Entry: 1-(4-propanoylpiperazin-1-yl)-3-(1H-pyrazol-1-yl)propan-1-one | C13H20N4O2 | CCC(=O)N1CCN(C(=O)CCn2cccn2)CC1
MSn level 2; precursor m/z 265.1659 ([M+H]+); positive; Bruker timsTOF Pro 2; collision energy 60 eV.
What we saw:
Low [0-5%] | 71.0611,141.1023
Mid [5-30%] | 69.0455,70.0657,81.0453,85.0769,98.0606,99.0923,113.0716,126.0917
High [30-100%] | 87.0923
CCS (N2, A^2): 161.5
